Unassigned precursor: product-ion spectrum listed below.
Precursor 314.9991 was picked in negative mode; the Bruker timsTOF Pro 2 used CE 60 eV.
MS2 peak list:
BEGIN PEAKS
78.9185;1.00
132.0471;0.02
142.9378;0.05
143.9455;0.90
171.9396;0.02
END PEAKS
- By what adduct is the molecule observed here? [M-H]-
- Enter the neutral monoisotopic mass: 316.0059
- Any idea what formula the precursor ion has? C11H12BrN2O4-
- Fragment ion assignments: 143.9455 C4H3BrN-, 142.9378 C4H2BrN-, 78.9185 Br-
- m/z 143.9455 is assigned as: C4H3BrN-
- What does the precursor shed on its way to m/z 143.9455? C7H9NO4
- What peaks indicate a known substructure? 78.9185 = bromide
- What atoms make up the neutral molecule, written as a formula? C11H13BrN2O4
- RDBE: 6
- What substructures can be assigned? carboxylic acid; amide; morpholine; aryl bromide
- Structure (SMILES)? O=C(O)CC1CN(C(=O)c2cc(Br)c[nH]2)CCO1
